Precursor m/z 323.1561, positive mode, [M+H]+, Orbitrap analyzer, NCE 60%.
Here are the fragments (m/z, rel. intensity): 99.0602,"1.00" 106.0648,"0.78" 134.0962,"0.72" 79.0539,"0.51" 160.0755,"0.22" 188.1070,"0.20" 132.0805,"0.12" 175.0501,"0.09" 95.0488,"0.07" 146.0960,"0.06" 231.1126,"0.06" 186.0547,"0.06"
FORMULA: C17H20F2N2O2
SMILES: NC(=O)c1cccc2c1CCCN2C(=O)C1CCC(F)(F)CC1
